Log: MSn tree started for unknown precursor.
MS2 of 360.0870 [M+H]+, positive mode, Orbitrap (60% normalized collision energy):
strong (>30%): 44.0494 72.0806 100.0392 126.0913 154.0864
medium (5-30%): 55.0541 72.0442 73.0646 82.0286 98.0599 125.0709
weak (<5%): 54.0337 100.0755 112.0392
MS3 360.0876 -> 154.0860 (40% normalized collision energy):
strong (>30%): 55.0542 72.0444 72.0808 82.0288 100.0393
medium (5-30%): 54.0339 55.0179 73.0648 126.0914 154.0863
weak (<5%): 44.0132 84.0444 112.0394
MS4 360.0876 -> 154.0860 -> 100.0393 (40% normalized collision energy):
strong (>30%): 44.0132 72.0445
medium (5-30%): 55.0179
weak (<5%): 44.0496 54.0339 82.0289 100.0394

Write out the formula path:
C15H20Cl2N3O3+ -(C7H8Cl2N2O)-> C8H12NO2+ -(C4H6)-> C4H6NO2+
1. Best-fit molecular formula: C15H19Cl2N3O3
2. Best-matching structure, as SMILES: CN1CC(C(=O)NC(C)(C)COc2ncc(Cl)cc2Cl)CC1=O
